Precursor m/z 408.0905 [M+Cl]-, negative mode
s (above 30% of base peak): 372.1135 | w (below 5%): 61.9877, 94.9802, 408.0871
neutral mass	373.1209
candidate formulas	C16H27Cl2F2NS (+0.4 ppm), C17H19N5O3S (+0.6 ppm), C17H17ClFN7 (-1.9 ppm), C11H20N9O2PS (+3.4 ppm), C22H16FN3O2 (-4.2 ppm); 49 CHNOPSFCl formulas within 5 ppm
formula	C17H19N5O3S
fragments	372.1135 C17H18N5O3S-
groups	amide; nitrile; sulfonamide; benzene ring; piperidine; imidazole
smiles	Cn1cnc(S(=O)(=O)N2CCC(C(=O)Nc3cccc(C#N)c3)CC2)c1
instrument	Orbitrap ID-X
collision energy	NCE 20
